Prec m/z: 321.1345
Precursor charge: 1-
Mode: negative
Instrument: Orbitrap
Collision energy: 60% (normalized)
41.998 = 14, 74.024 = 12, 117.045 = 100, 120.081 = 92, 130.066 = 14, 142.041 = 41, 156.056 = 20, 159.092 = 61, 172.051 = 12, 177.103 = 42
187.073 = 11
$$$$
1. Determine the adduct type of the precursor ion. [M-H]-
2. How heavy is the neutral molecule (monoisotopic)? 322.1430
3. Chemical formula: C18H18N4O2
4. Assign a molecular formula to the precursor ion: C18H17N4O2-
5. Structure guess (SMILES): c1cc(C)c(NC(=O)CNC(=O)c2ccc3[nH]ncc3c2)c(C)c1
